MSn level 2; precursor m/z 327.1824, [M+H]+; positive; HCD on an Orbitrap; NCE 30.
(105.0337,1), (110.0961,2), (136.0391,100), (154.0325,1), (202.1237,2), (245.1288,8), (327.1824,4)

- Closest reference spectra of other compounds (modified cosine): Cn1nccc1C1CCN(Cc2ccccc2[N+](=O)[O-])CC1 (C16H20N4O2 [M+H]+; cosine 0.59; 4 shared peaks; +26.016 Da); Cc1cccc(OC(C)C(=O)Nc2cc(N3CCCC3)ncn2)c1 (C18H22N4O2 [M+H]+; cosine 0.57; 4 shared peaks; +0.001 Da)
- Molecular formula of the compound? C18H22N4O2
- List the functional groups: amide; methoxy; pyridine; piperidine; pyrrolidine; pyrazole
- Proposed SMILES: COc1ncccc1C(=O)N1C2CCC1CC(n1cc(C)cn1)C2
